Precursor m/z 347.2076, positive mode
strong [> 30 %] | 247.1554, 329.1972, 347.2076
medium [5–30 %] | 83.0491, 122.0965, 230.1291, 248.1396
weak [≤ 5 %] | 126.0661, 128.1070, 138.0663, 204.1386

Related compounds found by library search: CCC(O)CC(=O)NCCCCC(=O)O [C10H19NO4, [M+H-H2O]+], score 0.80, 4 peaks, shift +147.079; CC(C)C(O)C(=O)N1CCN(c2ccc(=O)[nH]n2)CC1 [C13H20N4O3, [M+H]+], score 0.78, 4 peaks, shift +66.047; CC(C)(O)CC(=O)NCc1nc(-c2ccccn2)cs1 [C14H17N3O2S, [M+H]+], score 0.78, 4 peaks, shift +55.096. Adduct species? [M+H]+. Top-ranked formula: C18H26N4O3. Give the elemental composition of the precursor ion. C18H27N4O3+. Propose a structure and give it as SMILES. COc1ccnc(NCC23CC(NC(=O)C4CC4C)(C2)C(C)(C)O3)n1. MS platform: Orbitrap ID-X. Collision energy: 20% (normalized).
